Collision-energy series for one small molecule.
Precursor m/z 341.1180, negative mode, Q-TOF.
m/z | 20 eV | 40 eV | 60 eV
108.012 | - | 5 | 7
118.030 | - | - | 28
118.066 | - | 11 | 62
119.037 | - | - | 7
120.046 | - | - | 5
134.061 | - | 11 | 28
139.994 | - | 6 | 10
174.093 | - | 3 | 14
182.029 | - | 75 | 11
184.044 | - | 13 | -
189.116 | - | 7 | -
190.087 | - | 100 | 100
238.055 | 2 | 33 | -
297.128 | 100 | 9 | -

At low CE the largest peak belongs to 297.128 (C14H21N2O3S-); by high CE, 190.087 (C11H12NO2-) is largest.
Adduct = [M-H]-
Fragments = 297.128 C14H21N2O3S-, 238.055 C11H12NO3S-, 190.087 C11H12NO2-, 184.044 C8H10NO2S-, 182.029 C8H8NO2S-, 174.093 C11H12NO-, 139.994 C6H4O2S-, 118.066 C8H8N-
Formula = C15H22N2O5S
Smiles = CC(NC(=O)C(C)(C)C(=O)O)c1ccc(S(=O)(=O)N(C)C)cc1
